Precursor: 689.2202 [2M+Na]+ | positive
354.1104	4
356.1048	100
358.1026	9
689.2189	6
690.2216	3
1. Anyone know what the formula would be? C16H19N3O3S
2. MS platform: Bruker timsTOF Pro 2
3. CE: 20 eV
4. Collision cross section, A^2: 248.7
